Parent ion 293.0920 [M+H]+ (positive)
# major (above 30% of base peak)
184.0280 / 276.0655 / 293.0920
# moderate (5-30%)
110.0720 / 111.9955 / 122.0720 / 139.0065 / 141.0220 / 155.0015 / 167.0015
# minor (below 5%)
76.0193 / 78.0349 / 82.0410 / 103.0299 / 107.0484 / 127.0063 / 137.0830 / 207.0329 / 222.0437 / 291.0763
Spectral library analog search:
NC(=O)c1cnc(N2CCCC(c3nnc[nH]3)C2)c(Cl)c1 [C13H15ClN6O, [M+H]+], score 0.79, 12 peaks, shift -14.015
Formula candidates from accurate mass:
C9H13F5N2O3 (+0.3 ppm), C15H14F2N2S (+0.5 ppm), C12H13ClN6O (+2.7 ppm), C11H18Cl2N4O (-3.6 ppm); 49 CHNOPSFCl formulas within 10 ppm
Predicted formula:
C12H13ClN6O
Peak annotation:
276.0655 C12H11ClN5O+, 184.0280 C7H7ClN3O+, 122.0720 C6H8N3+, 111.9955 C5H3ClN+, 110.0720 C5H8N3+
Losses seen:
H3N (ammonia) to 276.0655
Rings/DBs:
9
Functional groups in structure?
amide; pyridine; pyrrolidine; aryl chloride
Canonical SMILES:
NC(=O)c1cnc(N2CCC(c3nnc[nH]3)C2)c(Cl)c1
MS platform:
Bruker timsTOF Pro 2
Which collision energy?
20/40/60 eV combined
Collision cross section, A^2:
164.8
